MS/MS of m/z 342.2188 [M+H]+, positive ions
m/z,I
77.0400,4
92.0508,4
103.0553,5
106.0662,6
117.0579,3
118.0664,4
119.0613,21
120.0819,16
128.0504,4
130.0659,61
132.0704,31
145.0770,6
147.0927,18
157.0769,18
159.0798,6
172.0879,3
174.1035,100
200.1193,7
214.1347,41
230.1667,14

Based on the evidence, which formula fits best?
C20H27N3O2
Write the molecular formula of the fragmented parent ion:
C20H28N3O2+
What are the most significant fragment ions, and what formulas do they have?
214.1347 C13H16N3+, 174.1035 C10H12N3+, 157.0769 C10H9N2+, 132.0704 C8H8N2+, 120.0819 C8H10N+
Do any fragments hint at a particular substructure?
77.0400 = phenyl
Structure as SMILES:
Cc1c(C(C)(C)C)nn(-c2ccccc2)c1NC(=O)C1CCOCC1
MS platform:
Bruker timsTOF Pro 2
Which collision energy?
60 eV
CCS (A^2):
188.6
